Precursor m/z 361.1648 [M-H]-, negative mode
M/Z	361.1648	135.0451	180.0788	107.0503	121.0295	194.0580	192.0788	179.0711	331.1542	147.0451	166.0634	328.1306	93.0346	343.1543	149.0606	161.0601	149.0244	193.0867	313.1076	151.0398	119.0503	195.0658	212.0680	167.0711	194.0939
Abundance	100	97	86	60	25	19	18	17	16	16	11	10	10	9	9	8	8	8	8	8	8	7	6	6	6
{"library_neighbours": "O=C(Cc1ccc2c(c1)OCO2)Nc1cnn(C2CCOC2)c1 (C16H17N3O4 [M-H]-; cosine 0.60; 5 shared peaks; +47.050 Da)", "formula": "C20H26O6", "fragments": "192.0788 C11H12O3-; 180.0788 C10H12O3-; 135.0451 C8H7O2-; 121.0295 C7H5O2-; 107.0503 C7H7O-", "smiles": "COc1cc(CC(CO)c2cc(CCCO)cc(OC)c2O)ccc1O", "name": "Tetrahydrodehydrodiconiferyl alcohol", "instrument": "Orbitrap ID-X, MSn scans merged into one pseudo-MS2", "collision_energy": "stepped or merged NCE 20/40/45/60"}
